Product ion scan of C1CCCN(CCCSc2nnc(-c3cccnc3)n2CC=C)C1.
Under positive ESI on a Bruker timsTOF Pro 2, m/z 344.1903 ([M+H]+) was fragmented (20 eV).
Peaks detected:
peak_mz   RA        Ion
98.097    9         C6H12N+
126.128   100       C8H16N+
158.101   2         C8H16NS+
259.102   23        C13H15N4S+
344.191   97        C18H26N5S+
